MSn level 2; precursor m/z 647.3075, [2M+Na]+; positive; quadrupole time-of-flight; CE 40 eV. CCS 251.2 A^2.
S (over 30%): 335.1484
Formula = C17H20N4O2
Fragments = 335.1484 C17H20N4NaO2+
